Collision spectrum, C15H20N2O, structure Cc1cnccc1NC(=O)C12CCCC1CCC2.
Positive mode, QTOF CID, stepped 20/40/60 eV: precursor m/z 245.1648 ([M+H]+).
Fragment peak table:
≤ 5 %: [81.0707 [C6H9+]]
5–30 %: [67.0551 [C5H7+]]
> 30 %: [109.1019 [C8H13+] 110.0608 [C6H8NO+] 245.1657 [C15H21N2O+]]
